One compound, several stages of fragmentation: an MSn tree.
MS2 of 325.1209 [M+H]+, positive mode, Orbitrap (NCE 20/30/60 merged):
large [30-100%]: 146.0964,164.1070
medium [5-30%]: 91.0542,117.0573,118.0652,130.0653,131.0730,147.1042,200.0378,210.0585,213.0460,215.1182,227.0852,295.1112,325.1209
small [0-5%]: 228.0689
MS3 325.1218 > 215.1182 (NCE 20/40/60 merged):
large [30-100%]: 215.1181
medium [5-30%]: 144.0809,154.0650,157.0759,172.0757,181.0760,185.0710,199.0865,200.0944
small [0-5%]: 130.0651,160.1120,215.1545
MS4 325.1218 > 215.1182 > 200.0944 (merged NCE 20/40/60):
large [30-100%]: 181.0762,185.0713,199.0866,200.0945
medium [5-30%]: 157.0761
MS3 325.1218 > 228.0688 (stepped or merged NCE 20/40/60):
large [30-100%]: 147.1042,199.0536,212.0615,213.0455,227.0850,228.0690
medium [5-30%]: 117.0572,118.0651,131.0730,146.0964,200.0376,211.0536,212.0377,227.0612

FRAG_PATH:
C15H21N2O4S+ -(C5H7NO)-> C10H14NO3S+
- Give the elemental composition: C15H20N2O4S
- Resolved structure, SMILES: O=S(=O)(NC(=O)C1(C)COC1)c1ccc2c(c1)N(C)CCC2
- Identified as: 3-methyl-N-[(1-methyl-1,2,3,4-tetrahydroquinolin-7-yl)sulfonyl]oxetane-3-carboxamide
